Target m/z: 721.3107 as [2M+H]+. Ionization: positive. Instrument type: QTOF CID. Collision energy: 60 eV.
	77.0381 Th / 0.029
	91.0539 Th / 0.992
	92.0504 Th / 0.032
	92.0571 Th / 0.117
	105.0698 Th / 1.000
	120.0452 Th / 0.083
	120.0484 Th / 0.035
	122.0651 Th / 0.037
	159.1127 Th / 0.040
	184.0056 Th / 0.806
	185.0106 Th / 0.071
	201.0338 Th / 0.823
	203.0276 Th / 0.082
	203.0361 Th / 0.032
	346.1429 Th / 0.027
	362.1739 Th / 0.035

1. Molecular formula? C19H24N2O3S
2. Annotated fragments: 184.0056 C7H6NO3S+, 122.0651 C4H12NOS+, 120.0452 C7H6NO+, 105.0698 C8H9+, 91.0539 C7H7+
3. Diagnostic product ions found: 91.0539 = benzyl/tropylium, 77.0381 = phenyl
4. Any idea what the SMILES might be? CC(C)C(CNS(=O)(=O)c1cccc(C(N)=O)c1)Cc1ccccc1
